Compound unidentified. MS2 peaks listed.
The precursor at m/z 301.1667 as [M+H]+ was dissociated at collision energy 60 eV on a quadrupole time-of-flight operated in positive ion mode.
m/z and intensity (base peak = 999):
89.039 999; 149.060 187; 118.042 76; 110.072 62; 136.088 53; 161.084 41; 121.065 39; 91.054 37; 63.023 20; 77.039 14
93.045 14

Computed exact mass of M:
300.1586
Product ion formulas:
149.060 C9H9O2+; 136.088 C7H10N3+; 118.042 C6H4N3+; 110.072 C5H8N3+; 89.039 C7H5+
Give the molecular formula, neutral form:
C16H20N4O2
Double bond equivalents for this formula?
9
What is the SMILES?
COCc1ccc(C(=O)NCCNc2ccc(C)nn2)cc1
